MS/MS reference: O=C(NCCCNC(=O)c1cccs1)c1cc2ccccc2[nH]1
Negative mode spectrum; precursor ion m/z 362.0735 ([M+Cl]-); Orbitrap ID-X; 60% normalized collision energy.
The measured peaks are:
41.9980 = 1000 [CNO-], 82.9955 = 753 [C4H3S-], 116.0500 = 338 [C8H6N-], 199.0871 = 120 [C12H11N2O-], 171.0560 = 37 [C10H7N2O-], 56.9798 = 21
